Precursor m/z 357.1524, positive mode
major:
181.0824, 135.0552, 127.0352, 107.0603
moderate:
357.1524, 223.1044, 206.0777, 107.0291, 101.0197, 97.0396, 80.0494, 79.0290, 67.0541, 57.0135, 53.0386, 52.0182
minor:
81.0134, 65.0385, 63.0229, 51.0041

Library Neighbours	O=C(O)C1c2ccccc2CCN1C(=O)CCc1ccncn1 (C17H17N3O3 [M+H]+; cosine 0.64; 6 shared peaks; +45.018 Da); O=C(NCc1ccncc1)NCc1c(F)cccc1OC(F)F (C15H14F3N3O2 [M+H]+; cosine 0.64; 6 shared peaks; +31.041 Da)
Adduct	[M+H]+
Candidate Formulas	C19H18F2N4O (+0.7 ppm), C10H21FN6O7 (-1.3 ppm), C17H23F2N2O2P (-3.9 ppm), C18H22F2O5 (+4.5 ppm); 36 CHNOPSFCl formulas within 5 ppm
Formula	C19H18F2N4O
Fragments	135.0552 C7H7N2O+, 127.0352 C7H5F2+, 107.0603 C6H7N2+
Smiles	Fc1ccc(C2(c3noc(CCc4cnccn4)n3)CCCC2)c(F)c1
Instrument	Orbitrap ID-X, MSn scans merged into one pseudo-MS2
Collision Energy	merged NCE 20/30/40/60
